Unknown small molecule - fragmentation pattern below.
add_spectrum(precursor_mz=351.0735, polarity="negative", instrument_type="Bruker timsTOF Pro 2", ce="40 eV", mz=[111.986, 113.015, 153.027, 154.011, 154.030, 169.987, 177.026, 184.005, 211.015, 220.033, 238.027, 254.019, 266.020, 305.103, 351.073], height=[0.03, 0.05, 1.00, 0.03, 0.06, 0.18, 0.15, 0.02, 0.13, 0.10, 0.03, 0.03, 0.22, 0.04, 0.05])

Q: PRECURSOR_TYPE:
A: [M-H]-
Q: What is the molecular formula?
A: C15H14F2N4O2S
Q: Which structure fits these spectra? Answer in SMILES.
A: CNC(=O)C1CN(C(=O)c2csc(Nc3cc(F)cc(F)c3)n2)C1
Q: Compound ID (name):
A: 1-{2-[(3,5-difluorophenyl)amino]-1,3-thiazole-4-carbonyl}-N-methylazetidine-3-carboxamide
